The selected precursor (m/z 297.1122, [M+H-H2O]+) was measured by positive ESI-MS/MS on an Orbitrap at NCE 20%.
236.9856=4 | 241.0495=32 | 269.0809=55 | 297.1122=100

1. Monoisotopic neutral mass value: 314.1154
2. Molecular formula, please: C18H18O5
3. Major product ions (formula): 269.0809 C16H13O4+, 241.0495 C14H9O4+
4. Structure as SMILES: CCOc1ccc(C(=O)c2ccccc2C(=O)O)cc1OCC
